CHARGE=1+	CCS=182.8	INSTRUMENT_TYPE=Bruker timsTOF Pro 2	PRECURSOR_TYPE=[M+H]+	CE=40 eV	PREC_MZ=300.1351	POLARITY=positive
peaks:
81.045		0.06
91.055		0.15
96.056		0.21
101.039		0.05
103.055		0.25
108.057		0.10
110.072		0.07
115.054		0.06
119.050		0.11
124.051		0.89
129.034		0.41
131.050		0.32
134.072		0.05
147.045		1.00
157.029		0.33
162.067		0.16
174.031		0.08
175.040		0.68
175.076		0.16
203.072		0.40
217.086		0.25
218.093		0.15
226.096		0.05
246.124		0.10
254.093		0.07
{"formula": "C16H17N3O3", "smiles": "CCOc1cccc2c1OCC(C(=O)Nc1cnn(C)c1)=C2"}
